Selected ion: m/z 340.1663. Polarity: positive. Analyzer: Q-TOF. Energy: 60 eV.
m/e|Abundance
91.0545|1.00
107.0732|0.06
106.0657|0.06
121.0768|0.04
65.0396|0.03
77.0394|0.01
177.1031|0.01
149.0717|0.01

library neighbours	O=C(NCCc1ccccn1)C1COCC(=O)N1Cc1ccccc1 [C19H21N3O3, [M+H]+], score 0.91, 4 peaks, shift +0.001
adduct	[M+H]+
candidate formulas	C11H23ClFN7O2 (+1.3 ppm), C19H21N3O3 (+2.2 ppm), C16H25N3O3S (-7.8 ppm), C17H20F3N3O (+9.4 ppm); 44 CHNOPSFCl formulas within 10 ppm
formula	C19H21N3O3
fragments	121.0768 C7H9N2+; 107.0732 C7H9N+; 106.0657 C7H8N+; 91.0545 C7H7+
diagnostic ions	91.0545 = benzyl/tropylium
smiles	Cc1ccc(CNC(=O)C2COCC(=O)N2Cc2ccccc2)cn1
